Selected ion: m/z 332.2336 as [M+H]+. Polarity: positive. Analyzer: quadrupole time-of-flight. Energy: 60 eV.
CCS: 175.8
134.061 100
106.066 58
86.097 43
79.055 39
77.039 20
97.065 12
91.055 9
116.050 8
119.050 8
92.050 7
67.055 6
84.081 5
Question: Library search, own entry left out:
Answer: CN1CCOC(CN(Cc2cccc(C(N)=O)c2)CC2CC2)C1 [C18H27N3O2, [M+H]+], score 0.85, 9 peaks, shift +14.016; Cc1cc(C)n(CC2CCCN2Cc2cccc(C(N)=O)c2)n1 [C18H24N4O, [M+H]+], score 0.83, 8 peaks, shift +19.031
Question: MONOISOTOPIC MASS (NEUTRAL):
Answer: 331.2260
Question: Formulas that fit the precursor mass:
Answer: C19H29N3O2 (+1.0 ppm), C16H30FN3O3 (-2.4 ppm), C14H30ClN7 (+3.6 ppm), C18H34ClNO2 (-4.5 ppm), C14H29F4N3O (+5.0 ppm); 13 CHNOPSFCl formulas within 10 ppm
Question: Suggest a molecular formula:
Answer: C19H29N3O2
Question: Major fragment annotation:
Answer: 134.061 C8H8NO+, 106.066 C7H8N+, 86.097 C5H12N+, 79.055 C6H7+, 77.039 C6H5+
Question: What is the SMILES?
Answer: NC(=O)c1cccc(CNCC2(N3CCCCC3)CCOCC2)c1
